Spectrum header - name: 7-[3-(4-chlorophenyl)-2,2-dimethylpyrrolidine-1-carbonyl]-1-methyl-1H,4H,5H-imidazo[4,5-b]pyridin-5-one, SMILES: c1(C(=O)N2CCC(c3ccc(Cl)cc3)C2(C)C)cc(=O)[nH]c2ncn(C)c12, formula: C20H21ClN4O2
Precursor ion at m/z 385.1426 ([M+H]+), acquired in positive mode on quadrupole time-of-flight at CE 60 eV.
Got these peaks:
high [above 30% of base peak] at m/z 148.0510 [C7H6N3O+], 149.0588, 162.0667, 163.0745, 176.0826.
mid [5-30%] at m/z 121.0636, 205.0724 [C9H9N4O2+], 219.0878 [C10H11N4O2+].
Ion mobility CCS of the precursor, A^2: 196.2
